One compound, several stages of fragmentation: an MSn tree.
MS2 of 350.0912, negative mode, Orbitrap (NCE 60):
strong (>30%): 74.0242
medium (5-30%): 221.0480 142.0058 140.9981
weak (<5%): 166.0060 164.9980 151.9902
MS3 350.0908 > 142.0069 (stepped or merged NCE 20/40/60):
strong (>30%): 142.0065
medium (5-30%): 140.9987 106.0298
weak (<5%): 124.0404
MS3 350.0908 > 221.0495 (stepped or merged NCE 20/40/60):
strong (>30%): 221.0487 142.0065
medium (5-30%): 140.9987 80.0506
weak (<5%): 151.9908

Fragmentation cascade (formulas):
C16H17ClN3O4- -(C5H7NO3)-> C11H10ClN2O-
How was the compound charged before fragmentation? [M-H]-
Candidate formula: C16H18ClN3O4
SMILES: N(CC(=O)O)C(=O)CN1CCC(c2nc3cc(Cl)ccc3o2)CC1
